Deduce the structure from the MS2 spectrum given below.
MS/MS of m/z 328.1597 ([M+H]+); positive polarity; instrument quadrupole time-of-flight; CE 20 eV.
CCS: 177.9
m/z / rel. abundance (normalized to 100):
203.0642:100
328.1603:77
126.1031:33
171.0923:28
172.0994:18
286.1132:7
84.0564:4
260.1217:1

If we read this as [M+H]+, the neutral should be 328.1597 - 1.0073 = 327.1524 Da.
Formula: C17H21N5S, +2.0 ppm, RDBE 10 (one of 35 candidates at 10 ppm).
Fragment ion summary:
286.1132 C14H16N5S+, loss of propene (C3H6)
203.0642 C11H11N2S+, loss of C6H11N3
172.0994 C11H12N2+, loss of C6H10N3S
171.0923 C11H11N2+, loss of C6H11N3S
126.1031 C6H12N3+, loss of C11H10N2S
84.0564 C3H6N3+, loss of C14H16N2S
Each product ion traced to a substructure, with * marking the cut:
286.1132 *n1c(C)nnc1SCc1ccc(-n2ccnc2)cc1C
203.0642 *SCc1ccc(-n2ccnc2)cc1C
172.0994 *Cc1ccc(-n2ccnc2)cc1C
171.0923 *Cc1ccc(-n2ccnc2)cc1C
Compound: C(Sc1nnc(C)n1C(C)C)c1ccc(-n2ccnc2)cc1C; Formula: C17H21N5S
